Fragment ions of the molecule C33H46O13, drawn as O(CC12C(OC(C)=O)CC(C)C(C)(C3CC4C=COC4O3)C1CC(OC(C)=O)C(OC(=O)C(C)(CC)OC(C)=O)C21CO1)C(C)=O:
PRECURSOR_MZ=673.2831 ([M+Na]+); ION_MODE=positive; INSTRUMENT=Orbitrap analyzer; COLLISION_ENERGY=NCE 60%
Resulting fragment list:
55.0541:74 69.0332:97 73.0644:73 81.0332:69 83.0489:100 91.0540:43 105.0697:54 111.0437:48 131.0854:65 143.0853:49 157.1012:43 171.1167:46
